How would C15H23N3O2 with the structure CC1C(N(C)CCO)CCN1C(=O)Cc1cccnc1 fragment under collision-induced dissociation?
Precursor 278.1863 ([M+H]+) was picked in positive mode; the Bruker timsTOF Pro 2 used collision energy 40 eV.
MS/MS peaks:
[84.081,100] [C5H10N+] | [120.046,68] [C7H6NO+] | [92.050,29] [C6H6N+] | [93.058,14] [C6H7N+] | [189.103,11] [C11H13N2O+] | [142.123,10] [C8H16NO+] | [149.071,8] [C8H9N2O+] | [82.066,6] [C5H8N+] | [163.088,4] [C9H11N2O+] | [114.092,4] [C6H12NO+] | [102.092,3] [C5H12NO+] | [203.118,3] [C12H15N2O+]
Ion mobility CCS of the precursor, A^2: 171.0
